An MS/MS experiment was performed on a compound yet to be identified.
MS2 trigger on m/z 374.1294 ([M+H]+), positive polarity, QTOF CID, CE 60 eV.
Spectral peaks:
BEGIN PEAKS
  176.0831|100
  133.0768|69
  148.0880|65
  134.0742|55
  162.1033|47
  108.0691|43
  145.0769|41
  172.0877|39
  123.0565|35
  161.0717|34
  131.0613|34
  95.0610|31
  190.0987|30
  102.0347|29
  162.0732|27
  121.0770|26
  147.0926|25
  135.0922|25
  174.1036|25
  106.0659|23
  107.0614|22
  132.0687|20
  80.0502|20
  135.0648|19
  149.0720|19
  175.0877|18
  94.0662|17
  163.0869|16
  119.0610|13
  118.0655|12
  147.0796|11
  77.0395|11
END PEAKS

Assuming [M+H]+, what neutral mass results? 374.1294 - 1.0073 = 373.1221 Da.
Formula: C17H19N5O3S, +3.4 ppm, RDBE 11 (one of 105 candidates at 10 ppm).
Major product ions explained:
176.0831 C9H10N3O+, loss of C8H10N2O2S
172.0877 C10H10N3+, loss of C7H10N2O3S
162.1033 C9H12N3+, loss of C8H8N2O3S
148.0880 C8H10N3+, loss of C9H10N2O3S
145.0769 C9H9N2+, loss of C8H11N3O3S
133.0768 C8H9N2+, loss of C9H11N3O3S
108.0691 C6H8N2+, loss of C11H12N3O3S
What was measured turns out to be Cn1cc(C(N)=O)c(C2CCCN(S(=O)(=O)c3ccccc3C#N)C2)n1, i.e. C17H19N5O3S.
